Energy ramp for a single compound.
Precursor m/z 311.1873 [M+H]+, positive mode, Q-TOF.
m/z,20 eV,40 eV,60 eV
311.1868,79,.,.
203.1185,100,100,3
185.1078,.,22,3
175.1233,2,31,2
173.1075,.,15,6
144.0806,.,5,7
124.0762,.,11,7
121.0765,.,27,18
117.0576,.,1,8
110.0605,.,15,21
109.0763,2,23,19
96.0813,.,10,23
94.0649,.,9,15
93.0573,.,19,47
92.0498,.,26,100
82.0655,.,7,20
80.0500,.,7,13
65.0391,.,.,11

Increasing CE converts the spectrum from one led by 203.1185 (C12H15N2O+) to one led by 92.0498 (C6H6N+).
1. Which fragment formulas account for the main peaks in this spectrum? 203.1185 C12H15N2O+, 185.1078 C12H13N2+, 175.1233 C11H15N2+, 173.1075 C11H13N2+, 124.0762 C7H10NO+, 121.0765 C7H9N2+, 110.0605 C6H8NO+, 109.0763 C6H9N2+
2. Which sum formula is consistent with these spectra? C18H22N4O
3. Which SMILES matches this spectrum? Cc1cccc(NC(=O)C2CCN(Cc3ccccn3)CC2)n1
4. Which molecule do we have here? N-(6-methylpyridin-2-yl)-1-[(pyridin-2-yl)methyl]piperidine-4-carboxamide
